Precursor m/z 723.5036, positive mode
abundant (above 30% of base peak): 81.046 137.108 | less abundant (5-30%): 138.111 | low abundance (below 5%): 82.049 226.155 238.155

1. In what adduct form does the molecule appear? [2M+H]+
2. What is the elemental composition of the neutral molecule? C19H31N5O2
3. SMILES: CC(C)(C)n1cc(CN2CCN(C(=O)C3CCCCC(=O)N3)CC2)cn1
4. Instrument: Bruker timsTOF Pro 2
5. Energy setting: 60 eV
6. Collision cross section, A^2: 270.7
